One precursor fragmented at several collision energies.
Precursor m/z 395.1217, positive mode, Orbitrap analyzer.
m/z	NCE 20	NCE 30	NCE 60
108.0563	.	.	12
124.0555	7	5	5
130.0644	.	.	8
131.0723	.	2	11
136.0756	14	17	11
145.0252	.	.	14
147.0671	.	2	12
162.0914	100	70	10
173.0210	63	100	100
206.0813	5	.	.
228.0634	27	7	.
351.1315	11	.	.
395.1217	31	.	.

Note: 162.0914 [C10H12NO+] is the top peak at low CE, replaced by 173.0210 [C8H4F3O+] once the energy is high.
Adduct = [M+H]+
Fragments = 351.1315 C18H18F3N2O2+; 228.0634 C11H9F3NO+; 173.0210 C8H4F3O+; 162.0914 C10H12NO+; 147.0671 C9H9NO+; 145.0252 C7H4F3+; 136.0756 C8H10NO+; 131.0723 C9H9N+
Formula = C19H17F3N2O4
Smiles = COc1ccc(N2CC(CNC(=O)c3cccc(C(F)(F)F)c3)OC2=O)cc1
